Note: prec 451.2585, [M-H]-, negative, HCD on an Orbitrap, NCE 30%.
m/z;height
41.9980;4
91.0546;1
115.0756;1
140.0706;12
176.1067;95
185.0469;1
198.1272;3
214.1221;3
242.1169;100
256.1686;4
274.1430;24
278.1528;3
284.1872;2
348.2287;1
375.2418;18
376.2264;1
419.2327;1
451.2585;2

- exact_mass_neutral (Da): 452.2675
- What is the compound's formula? C27H36N2O4
- Formula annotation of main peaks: 375.2418 C25H31N2O-, 274.1430 C16H20NO3-, 242.1169 C15H16NO2-, 176.1067 C11H14NO-, 140.0706 C7H10NO2-
- Diagnostic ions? 41.9980 = cyanate
- Output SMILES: COC(=O)C(CC(C)C)NC(=O)C(Cc1ccccc1)NC(=O)c1ccc(C(C)(C)C)cc1
